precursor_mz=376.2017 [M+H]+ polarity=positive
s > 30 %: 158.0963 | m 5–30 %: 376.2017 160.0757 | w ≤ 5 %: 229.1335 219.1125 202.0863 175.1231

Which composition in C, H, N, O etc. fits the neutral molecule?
C23H25N3O2
Major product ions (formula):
175.1231 C11H15N2+, 160.0757 C10H10NO+, 158.0963 C11H12N+
The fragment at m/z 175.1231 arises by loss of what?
C12H11NO2
Proposed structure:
c1cc(OC)c2c(c1)ccn2CCC(=O)NCCc1cn(C)c2ccccc12
MS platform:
Orbitrap ID-X
Collision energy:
20% (normalized)
